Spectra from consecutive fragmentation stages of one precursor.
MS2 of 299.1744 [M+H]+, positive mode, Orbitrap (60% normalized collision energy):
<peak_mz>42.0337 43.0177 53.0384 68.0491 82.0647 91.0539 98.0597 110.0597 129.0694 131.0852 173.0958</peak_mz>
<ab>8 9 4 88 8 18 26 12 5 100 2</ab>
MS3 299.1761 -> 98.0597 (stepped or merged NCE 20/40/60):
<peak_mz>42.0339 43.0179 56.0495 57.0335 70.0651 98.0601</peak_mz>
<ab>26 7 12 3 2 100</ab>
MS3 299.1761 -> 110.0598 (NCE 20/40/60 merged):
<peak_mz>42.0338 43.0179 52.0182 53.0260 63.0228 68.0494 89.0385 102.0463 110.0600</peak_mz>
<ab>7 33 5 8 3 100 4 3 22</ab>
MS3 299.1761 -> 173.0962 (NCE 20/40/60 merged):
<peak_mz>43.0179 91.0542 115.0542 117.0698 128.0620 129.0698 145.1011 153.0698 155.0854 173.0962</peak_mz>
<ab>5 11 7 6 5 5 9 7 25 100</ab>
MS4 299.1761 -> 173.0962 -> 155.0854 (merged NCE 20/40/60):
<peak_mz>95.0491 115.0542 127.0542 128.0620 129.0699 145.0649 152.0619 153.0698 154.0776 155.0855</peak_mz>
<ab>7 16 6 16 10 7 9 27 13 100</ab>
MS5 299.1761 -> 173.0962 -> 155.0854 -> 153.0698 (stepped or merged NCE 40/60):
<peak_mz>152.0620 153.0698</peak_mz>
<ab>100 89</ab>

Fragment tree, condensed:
C18H23N2O2+ -(C13H15NO)-> C5H8NO+
C18H23N2O2+ -(C12H15NO)-> C6H8NO+
C18H23N2O2+ -(C6H10N2O)-> C12H13O+ -(H2O)-> C12H11+ -(H2)-> C12H9+
{"formula": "C18H22N2O2", "smiles": "Cc1noc(C)c1CNC(=O)CC1CCCc2ccccc21"}
